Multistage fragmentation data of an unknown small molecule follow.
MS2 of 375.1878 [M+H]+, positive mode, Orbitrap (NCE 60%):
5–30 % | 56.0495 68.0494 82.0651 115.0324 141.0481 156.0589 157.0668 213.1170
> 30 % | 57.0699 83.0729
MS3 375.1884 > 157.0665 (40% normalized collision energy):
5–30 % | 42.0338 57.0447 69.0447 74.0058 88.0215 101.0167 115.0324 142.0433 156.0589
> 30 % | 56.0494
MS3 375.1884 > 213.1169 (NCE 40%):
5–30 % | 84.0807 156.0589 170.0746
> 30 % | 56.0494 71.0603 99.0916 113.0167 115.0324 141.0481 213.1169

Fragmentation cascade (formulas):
C16H31N4O2S2+ -(C10H20NO2S)-> C6H11N3S+
C16H31N4O2S2+ -(C7H14O2S)-> C9H17N4S+
{"formula": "C16H30N4O2S2", "smiles": "CCc1nsc(N2CCCN(S(=O)(=O)CCCC(C)(C)C)CC2)n1"}
